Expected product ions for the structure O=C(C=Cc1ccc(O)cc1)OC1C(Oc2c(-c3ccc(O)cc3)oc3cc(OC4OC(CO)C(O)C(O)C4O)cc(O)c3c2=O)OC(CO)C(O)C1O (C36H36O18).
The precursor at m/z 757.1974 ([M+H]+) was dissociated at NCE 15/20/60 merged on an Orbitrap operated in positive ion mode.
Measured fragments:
Weak (0-5%): 65.038 [C5H5+],165.055 [C9H9O3+],229.086 [C14H13O3+] | Medium (5-30%): 91.054 [C7H7+],231.066 [C13H11O4+],273.076 [C15H13O5+],287.056 [C15H11O6+],449.109 [C21H21O11+] | Strong (30-100%): 119.049 [C8H7O+],147.044 [C9H7O2+],291.087 [C15H15O6+],309.098 [C15H17O7+]
